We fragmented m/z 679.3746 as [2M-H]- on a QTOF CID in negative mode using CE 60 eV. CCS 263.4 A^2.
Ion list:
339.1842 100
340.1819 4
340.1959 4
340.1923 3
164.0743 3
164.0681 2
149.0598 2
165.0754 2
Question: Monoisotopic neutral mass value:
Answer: 340.1899
Question: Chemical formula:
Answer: C19H24N4O2
Question: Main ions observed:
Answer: 339.1842 C19H23N4O2-
Question: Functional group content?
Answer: amide; phenol; benzene ring; piperidine
Question: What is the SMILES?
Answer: C1CCn2c1nnc2C1CCN(C(=O)c2cc(CC)ccc2O)CC1
Question: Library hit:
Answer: 4-ethyl-2-(4-{5H,6H,7H-pyrrolo[2,1-c][1,2,4]triazol-3-yl}piperidine-1-carbonyl)phenol
